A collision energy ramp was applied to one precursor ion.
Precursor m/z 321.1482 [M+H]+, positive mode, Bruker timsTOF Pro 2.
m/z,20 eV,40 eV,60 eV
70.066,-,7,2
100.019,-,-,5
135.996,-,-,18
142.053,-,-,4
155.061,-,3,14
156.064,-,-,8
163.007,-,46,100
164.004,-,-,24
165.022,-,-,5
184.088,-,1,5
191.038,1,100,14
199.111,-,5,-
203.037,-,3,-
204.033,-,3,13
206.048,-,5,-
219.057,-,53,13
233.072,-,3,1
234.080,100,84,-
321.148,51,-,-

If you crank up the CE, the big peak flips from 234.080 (C12H13ClN3+) to 163.007 (C8H4ClN2+).
Fragments: 234.080 C12H13ClN3+, 204.033 C10H7ClN3+, 191.038 C10H8ClN2+, 163.007 C8H4ClN2+, 135.996 C7H3ClN+
Formula: C16H21ClN4O
Smiles: CN(C)C(=O)CCN1CCN(c2ccc(C#N)cc2Cl)CC1
